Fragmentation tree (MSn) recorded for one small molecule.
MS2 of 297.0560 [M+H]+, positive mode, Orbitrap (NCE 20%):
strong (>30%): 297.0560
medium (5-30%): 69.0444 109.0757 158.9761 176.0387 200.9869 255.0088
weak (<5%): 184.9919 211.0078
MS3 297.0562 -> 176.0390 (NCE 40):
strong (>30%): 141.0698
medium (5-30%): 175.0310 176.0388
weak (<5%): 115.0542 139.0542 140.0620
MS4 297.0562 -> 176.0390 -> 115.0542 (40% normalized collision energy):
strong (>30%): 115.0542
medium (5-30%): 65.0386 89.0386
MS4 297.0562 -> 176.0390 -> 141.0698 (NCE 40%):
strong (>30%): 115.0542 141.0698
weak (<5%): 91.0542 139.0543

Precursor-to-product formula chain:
C14H15Cl2N2O+ -(C3H6ClN2O)-> C11H9Cl+ -(Cl)-> C11H9+
FORMULA	C14H14Cl2N2O
CLASS	Benzene and substituted derivatives / Benzylethers
NP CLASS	Alkaloids / Histidine alkaloids
SMILES	C=CCOC(Cn1ccnc1)c1ccc(Cl)cc1Cl
NAME	Enilconazole
